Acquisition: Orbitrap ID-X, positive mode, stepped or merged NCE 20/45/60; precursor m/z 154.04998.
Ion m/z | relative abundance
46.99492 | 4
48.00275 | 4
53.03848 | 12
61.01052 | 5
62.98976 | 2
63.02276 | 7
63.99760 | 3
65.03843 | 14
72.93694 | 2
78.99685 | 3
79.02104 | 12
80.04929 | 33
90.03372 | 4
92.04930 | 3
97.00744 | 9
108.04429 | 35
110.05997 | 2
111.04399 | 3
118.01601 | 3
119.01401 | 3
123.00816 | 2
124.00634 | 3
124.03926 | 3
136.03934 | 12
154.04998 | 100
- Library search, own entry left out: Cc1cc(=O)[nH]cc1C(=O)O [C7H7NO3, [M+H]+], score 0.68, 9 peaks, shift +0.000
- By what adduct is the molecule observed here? [M+H]+
- Formula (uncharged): C7H7NO3
- Ion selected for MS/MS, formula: C7H8NO3+
- Key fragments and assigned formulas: 136.03934 C7H6NO2+, 108.04429 C6H6NO+, 80.04929 C5H6N+, 65.03843 C5H5+, 63.02276 C5H3+
- What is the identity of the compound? 3-Amino-4-hydroxybenzoic acid
- Structure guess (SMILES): Nc1cc(C(=O)O)ccc1O
